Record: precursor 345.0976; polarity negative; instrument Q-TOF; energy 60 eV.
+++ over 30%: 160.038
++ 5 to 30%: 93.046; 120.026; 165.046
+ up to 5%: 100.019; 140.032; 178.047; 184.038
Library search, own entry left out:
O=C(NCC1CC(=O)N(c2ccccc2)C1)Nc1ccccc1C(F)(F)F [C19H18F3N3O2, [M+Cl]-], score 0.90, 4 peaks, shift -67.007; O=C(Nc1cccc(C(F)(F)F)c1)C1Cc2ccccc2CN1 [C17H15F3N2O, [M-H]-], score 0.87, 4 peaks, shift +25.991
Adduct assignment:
[M-H]-
Which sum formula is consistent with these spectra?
C17H13F3N4O
Annotate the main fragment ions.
165.046 C11H5N2-; 93.046 C5H5N2-
What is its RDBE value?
12
Propose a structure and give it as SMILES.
C(F)(F)(F)c1cccc(-n2ncc(C(=O)Nc3ccncc3)c2C)c1
